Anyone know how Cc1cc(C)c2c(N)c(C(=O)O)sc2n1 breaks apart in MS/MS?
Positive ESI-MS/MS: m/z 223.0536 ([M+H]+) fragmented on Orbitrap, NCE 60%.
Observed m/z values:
119.0600 : 100 / 96.0440 : 13 / 81.0569 : 10 / 163.0321 : 6 / 80.0491 : 6 / 93.0444 : 4 / 164.0399 : 3 / 136.0213 : 3
